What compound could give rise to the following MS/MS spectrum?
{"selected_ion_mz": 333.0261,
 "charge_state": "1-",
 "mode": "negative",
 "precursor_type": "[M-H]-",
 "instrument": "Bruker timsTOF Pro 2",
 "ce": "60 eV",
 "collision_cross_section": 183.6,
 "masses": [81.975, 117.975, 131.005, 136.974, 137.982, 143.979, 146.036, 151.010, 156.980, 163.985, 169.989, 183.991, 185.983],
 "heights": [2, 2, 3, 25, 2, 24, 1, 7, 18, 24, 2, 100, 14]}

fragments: 183.991 C7H2F2N2S-; 163.985 C7HFN2S-
formula: C14H8F2N4O2S
rdbe: 12
smiles: NC(=O)c1ccc(C(=O)Nc2nc3cc(F)c(F)cc3s2)nc1
